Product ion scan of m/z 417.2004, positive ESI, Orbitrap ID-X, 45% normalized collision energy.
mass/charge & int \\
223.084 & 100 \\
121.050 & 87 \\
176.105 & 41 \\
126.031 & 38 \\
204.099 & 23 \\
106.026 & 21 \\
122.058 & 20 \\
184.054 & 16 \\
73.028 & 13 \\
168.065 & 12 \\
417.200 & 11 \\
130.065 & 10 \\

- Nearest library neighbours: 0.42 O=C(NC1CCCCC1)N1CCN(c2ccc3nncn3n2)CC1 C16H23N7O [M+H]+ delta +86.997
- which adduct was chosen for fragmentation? [M+Na]+
- Deduce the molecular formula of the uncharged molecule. C21H26N6O2
- Enter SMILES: O=C(CCC(=O)N1CCC(c2ccccc2)=N1)N1CCCC(Cn2ccnn2)C1
